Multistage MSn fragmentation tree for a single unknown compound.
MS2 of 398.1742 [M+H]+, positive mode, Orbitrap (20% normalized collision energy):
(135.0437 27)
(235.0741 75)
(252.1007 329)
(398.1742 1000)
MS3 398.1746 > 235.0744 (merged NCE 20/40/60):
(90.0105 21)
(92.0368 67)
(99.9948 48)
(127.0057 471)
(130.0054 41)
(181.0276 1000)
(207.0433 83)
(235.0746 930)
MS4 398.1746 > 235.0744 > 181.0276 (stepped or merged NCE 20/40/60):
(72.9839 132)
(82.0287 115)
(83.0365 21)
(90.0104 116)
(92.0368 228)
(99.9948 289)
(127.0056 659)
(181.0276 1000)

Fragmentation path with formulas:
C21H25ClN5O+ -(C10H13NO)-> C11H12ClN4+ -(C4H6)-> C7H6ClN4+
{"formula": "C21H24ClN5O", "smiles": "O=C(CCCc1ccccc1)NC1CCN(c2nnc3ccc(Cl)cn23)CC1", "name": "N-(1-{6-CHLORO-[1,2,4]TRIAZOLO[4,3-A]PYRIDIN-3-YL}PIPERIDIN-4-YL)-4-PHENYLBUTANAMIDE"}
